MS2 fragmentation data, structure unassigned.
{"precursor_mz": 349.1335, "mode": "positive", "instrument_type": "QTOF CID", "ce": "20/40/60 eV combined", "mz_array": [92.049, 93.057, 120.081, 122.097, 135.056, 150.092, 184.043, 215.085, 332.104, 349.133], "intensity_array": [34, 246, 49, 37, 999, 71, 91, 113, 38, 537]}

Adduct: [M+H]+
Formula: C16H20N4O3S
Groups: sulfonamide; urea; benzene ring; pyridine
Smiles: n1cccc(CNC(=O)N(C)C(C)c2ccc(S(N)(=O)=O)cc2)c1
